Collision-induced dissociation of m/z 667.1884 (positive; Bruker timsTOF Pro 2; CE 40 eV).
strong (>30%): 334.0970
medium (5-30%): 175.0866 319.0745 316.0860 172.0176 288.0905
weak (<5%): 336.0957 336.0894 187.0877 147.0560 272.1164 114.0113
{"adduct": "[2M+H]+", "formula": "C14H15N5O3S", "precursor_ion": "C28H31N10O6S2+", "fragments": "334.0970 C14H16N5O3S+; 316.0860 C14H14N5O2S+; 175.0866 C10H11N2O+", "groups": "benzene ring", "name": "3-(4-ethoxyphenyl)-5-[(3-methanesulfinyl-4H-1,2,4-triazol-4-yl)methyl]-1,2,4-oxadiazole", "smiles": "CCOc1ccc(-c2noc(Cn3cnnc3S(C)=O)n2)cc1"}
